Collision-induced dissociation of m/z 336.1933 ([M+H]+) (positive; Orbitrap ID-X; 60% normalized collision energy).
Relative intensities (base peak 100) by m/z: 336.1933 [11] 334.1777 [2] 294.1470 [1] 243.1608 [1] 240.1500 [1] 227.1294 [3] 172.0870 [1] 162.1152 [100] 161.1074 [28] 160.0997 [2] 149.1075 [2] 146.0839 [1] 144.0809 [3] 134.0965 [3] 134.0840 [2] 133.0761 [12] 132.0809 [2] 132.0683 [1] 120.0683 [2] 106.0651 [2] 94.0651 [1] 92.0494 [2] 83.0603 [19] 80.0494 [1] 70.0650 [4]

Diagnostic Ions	70.0650 = pyrrolinium (proline/pyrrolidine immonium)
Formula	C18H21N7
Smiles	Cc1nccn1-c1cc(NCc2ccnc(N3CCCC3)c2)ncn1
